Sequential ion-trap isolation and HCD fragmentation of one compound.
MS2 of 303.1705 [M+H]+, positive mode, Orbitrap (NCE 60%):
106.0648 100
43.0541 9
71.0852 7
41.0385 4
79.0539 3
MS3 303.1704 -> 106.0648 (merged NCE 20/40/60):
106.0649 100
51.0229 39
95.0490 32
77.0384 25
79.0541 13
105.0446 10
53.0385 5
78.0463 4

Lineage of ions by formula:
C17H23N2O3+ -(C10H15NO3)-> C7H8N+
What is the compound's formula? C17H22N2O3. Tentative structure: c1ccccc1N(CN1C(=O)CCC1=O)C(=O)CCCCC.
